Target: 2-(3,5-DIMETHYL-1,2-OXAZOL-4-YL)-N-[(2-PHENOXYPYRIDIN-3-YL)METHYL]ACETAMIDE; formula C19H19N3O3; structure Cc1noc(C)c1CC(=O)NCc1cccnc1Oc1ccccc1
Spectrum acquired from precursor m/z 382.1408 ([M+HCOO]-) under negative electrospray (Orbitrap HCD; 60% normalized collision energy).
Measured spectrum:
m/z (Th)	relative abundance	Annotation
44.9979	100
69.0343	7
93.0344	39	C6H5O-
110.0611	2	C6H8NO-
